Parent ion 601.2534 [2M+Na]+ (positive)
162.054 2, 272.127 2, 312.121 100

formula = C16H19NO4
precursor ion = C32H38N2NaO8+
fragments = 312.121 C16H19NNaO4+
smiles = COc1ccc(C(CO)N(C)C(=O)c2occc2C)cc1
name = N-[2-hydroxy-1-(4-methoxyphenyl)ethyl]-N,3-dimethylfuran-2-carboxamide
instrument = Bruker timsTOF Pro 2
collision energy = 40 eV
ccs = 245.8
